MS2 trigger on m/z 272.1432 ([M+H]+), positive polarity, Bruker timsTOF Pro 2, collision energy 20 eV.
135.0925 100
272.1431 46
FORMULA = C12H21N3O2S
SMILES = CCCCS(=O)(=O)NCc1cn2c(n1)CCCC2
